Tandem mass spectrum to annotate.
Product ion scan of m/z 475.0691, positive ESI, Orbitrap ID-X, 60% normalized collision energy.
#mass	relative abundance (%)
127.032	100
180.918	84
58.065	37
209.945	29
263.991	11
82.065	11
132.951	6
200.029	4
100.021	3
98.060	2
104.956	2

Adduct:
[M+H]+
Formula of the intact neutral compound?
C18H23ClN4O3S3
Identify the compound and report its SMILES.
CCN1CCc2nc(NC(=O)C3CCN(S(=O)(=O)c4ccc(Cl)s4)CC3)sc2C1
